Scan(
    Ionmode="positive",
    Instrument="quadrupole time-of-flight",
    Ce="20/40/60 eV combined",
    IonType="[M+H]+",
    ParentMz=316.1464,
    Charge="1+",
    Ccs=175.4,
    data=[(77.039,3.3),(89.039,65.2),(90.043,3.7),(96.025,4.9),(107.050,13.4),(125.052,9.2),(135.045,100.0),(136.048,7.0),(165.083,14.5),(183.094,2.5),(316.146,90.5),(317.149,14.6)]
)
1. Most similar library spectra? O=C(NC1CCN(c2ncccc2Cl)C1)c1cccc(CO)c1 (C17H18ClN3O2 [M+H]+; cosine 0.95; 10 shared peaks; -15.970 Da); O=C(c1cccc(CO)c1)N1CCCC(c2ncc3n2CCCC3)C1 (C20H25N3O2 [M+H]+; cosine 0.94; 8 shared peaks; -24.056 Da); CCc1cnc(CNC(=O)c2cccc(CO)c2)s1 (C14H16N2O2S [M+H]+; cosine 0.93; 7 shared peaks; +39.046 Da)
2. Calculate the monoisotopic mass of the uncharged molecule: 315.1383
3. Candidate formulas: C17H18FN3O2 (+2.6 ppm), C20H17N3O (+6.2 ppm), C12H27ClNO4P (+7.9 ppm); 35 CHNOPSFCl formulas within 10 ppm
4. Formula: C17H18FN3O2
5. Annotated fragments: 165.083 C9H10FN2+; 135.045 C8H7O2+; 125.052 C6H6FN2+; 107.050 C7H7O+; 96.025 C5H3FN+
6. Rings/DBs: 10
7. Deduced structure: O=C(NC1CCN(c2ncccc2F)C1)c1cccc(CO)c1
